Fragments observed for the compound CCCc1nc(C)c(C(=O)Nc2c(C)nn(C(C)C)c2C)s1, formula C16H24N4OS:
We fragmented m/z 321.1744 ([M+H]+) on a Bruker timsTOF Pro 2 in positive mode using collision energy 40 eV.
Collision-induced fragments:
| m/z | rel. int. | ion |
|---|---|---|
| 70.995 | 5 |  |
| 95.061 | 5 | C5H7N2+ |
| 110.072 | 18 | C5H8N3+ |
| 113.030 | 15 | C5H7NS+ |
| 138.067 | 14 | C6H8N3O+ |
| 140.053 | 43 | C7H10NS+ |
| 142.069 | 56 | C7H12NS+ |
| 168.048 | 100 | C8H10NOS+ |
| 170.045 | 5 |  |
| 185.074 | 2 | C8H13N2OS+ |
| 261.118 | 2 | C13H17N4S+ |
| 279.128 | 27 | C13H19N4OS+ |
| 321.174 | 4 | C16H25N4OS+ |
